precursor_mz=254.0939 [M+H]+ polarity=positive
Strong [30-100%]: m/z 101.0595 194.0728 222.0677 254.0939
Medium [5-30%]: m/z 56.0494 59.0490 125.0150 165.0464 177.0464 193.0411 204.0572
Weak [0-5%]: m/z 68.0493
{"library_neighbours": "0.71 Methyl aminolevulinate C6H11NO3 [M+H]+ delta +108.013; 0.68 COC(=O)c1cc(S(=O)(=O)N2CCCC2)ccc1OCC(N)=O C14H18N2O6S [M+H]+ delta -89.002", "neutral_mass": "253.0870", "formula": "C13H16ClNO2", "smiles": "c1cc(C2CNCCC2C(=O)OC)ccc1Cl", "instrument": "Orbitrap ID-X", "collision_energy": "30% (normalized)"}
